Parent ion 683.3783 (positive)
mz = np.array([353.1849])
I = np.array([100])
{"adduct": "[2M+Na]+", "formula": "C19H26N2O3", "precursor_ion": "C38H52N4NaO6+", "rdbe": "8", "instrument": "Bruker timsTOF Pro 2", "collision_energy": "40 eV", "ccs": "260.8"}
